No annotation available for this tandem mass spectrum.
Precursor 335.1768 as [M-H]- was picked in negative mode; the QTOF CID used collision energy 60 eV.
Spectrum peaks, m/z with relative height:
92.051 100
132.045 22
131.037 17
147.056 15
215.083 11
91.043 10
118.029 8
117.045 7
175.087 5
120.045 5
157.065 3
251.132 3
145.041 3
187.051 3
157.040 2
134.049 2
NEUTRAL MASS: 336.1838
FRAGMENTS: 215.083 C12H11N2O2-; 147.056 C8H7N2O-; 132.045 C8H6NO-; 131.037 C8H5NO-; 92.051 C6H6N-
FORMULA: C21H24N2O2
RDBE: 11
GROUPS: amide, benzene ring
SMILES: Cc1ccc(CCC(=O)Nc2ccc(C(=O)NC3CC3)cc2)c(C)c1
